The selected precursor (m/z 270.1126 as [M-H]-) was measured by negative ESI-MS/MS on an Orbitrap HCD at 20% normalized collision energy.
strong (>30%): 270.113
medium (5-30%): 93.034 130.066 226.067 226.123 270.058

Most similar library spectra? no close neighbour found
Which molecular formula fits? C16H17NO3
Neutral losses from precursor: CO2 (carbon dioxide) to 226.123
Give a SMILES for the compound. Cc1ccoc1CN1CCc2c(cccc2C(=O)O)C1
